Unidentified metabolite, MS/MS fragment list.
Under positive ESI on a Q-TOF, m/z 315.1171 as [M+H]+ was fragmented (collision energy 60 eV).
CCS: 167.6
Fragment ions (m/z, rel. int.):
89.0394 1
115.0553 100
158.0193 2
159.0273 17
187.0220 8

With [M+H]+ as the ion type, we get M = 315.1171 - 1.0073 = 314.1098.
Mass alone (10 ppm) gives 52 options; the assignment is C17H18N2O2S, error +2.9 ppm, RDBE 10.
Here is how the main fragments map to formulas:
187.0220 C11H7OS+, loss of C6H12N2O
159.0273 C10H7S+, loss of C7H12N2O2
Product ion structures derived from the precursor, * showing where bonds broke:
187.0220 *C(=O)c1cscc1-c1ccccc1
159.0273 *c1cscc1-c1ccccc1
With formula C17H18N2O2S, the structure that explains the spectrum is CN1CCCC(NC(=O)c2cscc2-c2ccccc2)C1=O.
